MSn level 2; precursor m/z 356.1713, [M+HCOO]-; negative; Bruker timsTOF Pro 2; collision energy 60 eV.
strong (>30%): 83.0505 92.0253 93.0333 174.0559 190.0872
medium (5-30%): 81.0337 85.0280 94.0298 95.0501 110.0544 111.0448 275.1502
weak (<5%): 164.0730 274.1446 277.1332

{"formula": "C16H25NO5", "smiles": "CC1(C)C(NC(=O)C2=CC(O)C(O)C(O)C2)C2CCCOC21"}
